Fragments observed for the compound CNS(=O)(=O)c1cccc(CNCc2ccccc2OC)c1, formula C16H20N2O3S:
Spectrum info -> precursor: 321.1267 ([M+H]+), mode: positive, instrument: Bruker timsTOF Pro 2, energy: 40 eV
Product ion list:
65.0388 (2), 91.0545 (100), 93.0700 (12), 121.0651 (53)
